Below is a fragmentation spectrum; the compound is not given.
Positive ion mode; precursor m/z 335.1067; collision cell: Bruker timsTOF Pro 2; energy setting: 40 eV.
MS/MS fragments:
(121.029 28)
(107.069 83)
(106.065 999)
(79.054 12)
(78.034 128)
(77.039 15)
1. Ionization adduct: [M+H]+
2. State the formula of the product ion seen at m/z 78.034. C5H4N+
3. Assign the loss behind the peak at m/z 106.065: C9H11NO4S
4. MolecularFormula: C16H18N2O4S
5. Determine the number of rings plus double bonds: 9
6. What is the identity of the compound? ethyl 3-{[1-(pyridin-2-yl)ethyl]sulfamoyl}benzoate
7. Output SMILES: CCOC(=O)c1cccc(S(=O)(=O)NC(C)c2ccccn2)c1
